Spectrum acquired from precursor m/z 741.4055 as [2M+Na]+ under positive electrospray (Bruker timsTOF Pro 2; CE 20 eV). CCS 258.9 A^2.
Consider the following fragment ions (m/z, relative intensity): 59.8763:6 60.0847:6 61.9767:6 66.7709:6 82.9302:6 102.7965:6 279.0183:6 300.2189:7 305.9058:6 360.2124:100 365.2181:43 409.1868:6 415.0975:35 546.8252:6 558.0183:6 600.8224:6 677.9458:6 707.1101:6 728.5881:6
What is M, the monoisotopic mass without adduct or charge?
359.2097
Give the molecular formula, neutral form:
C21H29NO4
